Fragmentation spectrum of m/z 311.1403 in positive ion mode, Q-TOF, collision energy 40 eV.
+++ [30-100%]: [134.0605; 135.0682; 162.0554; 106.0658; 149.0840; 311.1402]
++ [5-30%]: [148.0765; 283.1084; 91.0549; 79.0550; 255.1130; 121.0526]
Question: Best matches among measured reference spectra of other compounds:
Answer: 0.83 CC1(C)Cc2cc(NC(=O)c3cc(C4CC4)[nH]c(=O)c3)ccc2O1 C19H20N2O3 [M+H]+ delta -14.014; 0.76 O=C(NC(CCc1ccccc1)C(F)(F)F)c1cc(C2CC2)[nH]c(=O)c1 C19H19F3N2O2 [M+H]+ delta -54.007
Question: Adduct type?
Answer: [M+H]+
Question: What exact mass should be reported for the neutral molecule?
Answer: 310.1317
Question: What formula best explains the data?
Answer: C18H18N2O3
Question: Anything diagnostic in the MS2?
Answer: 91.0549 = benzyl/tropylium
Question: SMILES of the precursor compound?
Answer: O=C(Nc1ccc2c(c1)CCCO2)c1cc(C2CC2)[nH]c(=O)c1
